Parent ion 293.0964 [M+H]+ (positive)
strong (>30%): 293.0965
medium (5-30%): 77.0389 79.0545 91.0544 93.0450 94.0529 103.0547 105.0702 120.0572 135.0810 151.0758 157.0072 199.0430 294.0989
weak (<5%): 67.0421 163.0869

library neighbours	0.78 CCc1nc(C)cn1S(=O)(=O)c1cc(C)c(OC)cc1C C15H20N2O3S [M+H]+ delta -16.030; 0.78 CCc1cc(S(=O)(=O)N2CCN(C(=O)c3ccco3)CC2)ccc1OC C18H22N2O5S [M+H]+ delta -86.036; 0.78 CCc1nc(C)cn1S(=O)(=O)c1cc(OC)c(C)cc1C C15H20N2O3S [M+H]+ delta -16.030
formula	C14H16N2O3S
fragments	103.0547 C8H7+, 91.0544 C7H7+, 77.0389 C6H5+
smiles	CCc1cc(S(=O)(=O)Nc2ccncc2)ccc1OC
instrument	Bruker timsTOF Pro 2
collision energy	stepped 20/40/60 eV
ccs	173.0
